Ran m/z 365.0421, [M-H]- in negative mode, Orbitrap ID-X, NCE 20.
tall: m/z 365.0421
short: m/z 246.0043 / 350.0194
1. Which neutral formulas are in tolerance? C19H14N2O2S2 (-0.8 ppm), C9H20FN2O6PS2 (+2.5 ppm), C10H20ClO10P (+3.0 ppm), C9H17Cl2FN4O6 (-4.2 ppm), C12H16F5O3PS (+4.3 ppm); 85 CHNOPSFCl formulas within 5 ppm
2. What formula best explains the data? C19H14N2O2S2
3. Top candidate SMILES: COc1ccc(-c2csc3[nH]c(=S)n(-c4ccccc4)c(=O)c23)cc1
